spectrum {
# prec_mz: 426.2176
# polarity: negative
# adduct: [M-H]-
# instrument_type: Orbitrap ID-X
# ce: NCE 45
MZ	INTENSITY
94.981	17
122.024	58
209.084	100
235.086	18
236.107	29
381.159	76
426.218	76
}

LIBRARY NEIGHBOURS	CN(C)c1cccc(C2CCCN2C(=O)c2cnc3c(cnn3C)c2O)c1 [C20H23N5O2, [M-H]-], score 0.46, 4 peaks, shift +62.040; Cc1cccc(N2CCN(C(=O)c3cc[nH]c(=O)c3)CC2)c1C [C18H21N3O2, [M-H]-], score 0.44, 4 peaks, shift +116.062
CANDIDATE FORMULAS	C22H30ClN7 (-0.6 ppm), C13H34N9O3PS (+1.4 ppm), C27H29N3O2 (-2.6 ppm); 45 CHNOPSFCl formulas within 5 ppm
FORMULA	C27H29N3O2
PRECURSOR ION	C27H28N3O2-
NEUTRAL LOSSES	C2H7N (dimethylamine or ethylamine) to 381.159
NAME	Mozavaptan
SMILES	Cc1ccccc1C(=O)Nc1ccc(C(=O)N2CCCC(N(C)C)c3ccccc32)cc1
